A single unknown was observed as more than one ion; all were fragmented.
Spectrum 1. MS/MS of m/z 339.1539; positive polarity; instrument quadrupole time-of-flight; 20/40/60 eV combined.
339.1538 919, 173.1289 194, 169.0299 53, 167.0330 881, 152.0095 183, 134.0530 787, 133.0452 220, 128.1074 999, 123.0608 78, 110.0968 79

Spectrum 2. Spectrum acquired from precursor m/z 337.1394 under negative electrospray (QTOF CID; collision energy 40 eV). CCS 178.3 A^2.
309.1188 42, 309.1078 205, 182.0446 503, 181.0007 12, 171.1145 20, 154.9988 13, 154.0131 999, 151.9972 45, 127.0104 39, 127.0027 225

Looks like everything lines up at 338.1466 from 339.1539 as [M+H]+, 338.1467 from 337.1394 as [M-H]- neutral.
Question: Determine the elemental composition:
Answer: C17H23FN2O2S
Question: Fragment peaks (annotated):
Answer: from the [M-H]- precursor, 309.1078 C15H18FN2O2S-; 182.0446 C9H9FNS-; 154.0131 C7H5FNS-; 151.9972 C7H3FNS-; 127.0027 C6H4FS-
Question: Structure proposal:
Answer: CN(CC(=O)NC1CCSc2c(F)cccc21)C1CCCC1O
